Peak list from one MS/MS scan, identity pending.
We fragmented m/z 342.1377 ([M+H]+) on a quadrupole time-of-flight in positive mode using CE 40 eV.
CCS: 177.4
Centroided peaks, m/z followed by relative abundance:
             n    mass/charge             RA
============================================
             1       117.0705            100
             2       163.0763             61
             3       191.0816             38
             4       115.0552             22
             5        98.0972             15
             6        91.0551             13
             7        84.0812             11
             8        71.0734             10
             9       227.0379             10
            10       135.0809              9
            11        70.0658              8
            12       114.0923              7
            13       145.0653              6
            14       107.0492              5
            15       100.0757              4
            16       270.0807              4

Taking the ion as [M+H]+, the neutral mass is 342.1377 - 1.0073 = 341.1304 Da.
Accurate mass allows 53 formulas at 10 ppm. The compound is C16H23NO5S (+2.1 ppm, 6 rings plus double bonds).
Main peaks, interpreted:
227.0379 C10H11O4S+, loss of C6H13NO
163.0763 C10H11O2+, loss of C6H13NO3S
117.0705 C9H9+, loss of C7H15NO5S
115.0552 C9H7+, loss of C7H17NO5S
98.0972 C6H12N+, loss of C10H12O5S
84.0812 C5H10N+, loss of C11H14O5S
71.0734 C4H9N+, loss of C12H15O5S
Cleaved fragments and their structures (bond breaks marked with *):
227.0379 *S(=O)(=O)c1ccc(C(C)(C)C(=O)O)cc1
163.0763 *c1ccc(C(C)(C)C(=O)O)cc1
117.0705 *c1ccc(C(*)(C)C)cc1
115.0552 *c1ccc(C(*)(C)C)cc1
Spectrum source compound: CC1OCCN(S(=O)(=O)c2ccc(C(C)(C)C(=O)O)cc2)C1C, C16H23NO5S.
Closely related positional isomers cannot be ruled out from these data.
